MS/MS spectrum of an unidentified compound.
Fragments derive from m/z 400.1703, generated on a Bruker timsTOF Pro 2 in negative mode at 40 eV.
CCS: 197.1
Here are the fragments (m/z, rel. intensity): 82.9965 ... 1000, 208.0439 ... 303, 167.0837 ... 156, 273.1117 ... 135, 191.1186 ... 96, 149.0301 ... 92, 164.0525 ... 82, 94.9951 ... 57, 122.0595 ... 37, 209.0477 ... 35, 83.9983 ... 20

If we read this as [M-H]-, the neutral should be 400.1703 + 1.0073 = 401.1776 Da.
The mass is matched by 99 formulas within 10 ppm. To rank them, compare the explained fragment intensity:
C21H27N3O3S +0.7 ppm, 100%
C18H28FN3O4S -2.2 ppm, 100%
C16H22F3N7O2 -2.8 ppm, 100%
While C21H27N3O3S and C16H22F3N7O2 explain an equal share of the peaks, the assignment goes to C21H27N3O3S (+0.7 ppm, RDBE 10).
Main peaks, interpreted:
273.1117 C14H15N3O3-, loss of C7H11S
208.0439 C10H10NO2S-, loss of C11H16N2O
191.1186 C11H15N2O-, loss of C10H11NO2S
167.0837 C8H11N2O2-, loss of C13H15NOS
82.9965 C4H3S-, loss of C17H23N3O3
Portions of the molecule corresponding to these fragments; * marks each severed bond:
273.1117 *C(=O)NC(*)C(=O)N1CCN(c2cccc(OC)c2)CC1
208.0439 *C(=O)C(NC(=O)c1cccs1)C(C)C
191.1186 *N1CCN(c2cccc(OC)c2)CC1
82.9965 *c1cccs1
On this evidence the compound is N-{1-[4-(3-methoxyphenyl)piperazin-1-yl]-3-methyl-1-oxobutan-2-yl}thiophene-2-carboxamide (C21H27N3O3S), SMILES COc1cccc(N2CCN(C(=O)C(NC(=O)c3cccs3)C(C)C)CC2)c1.
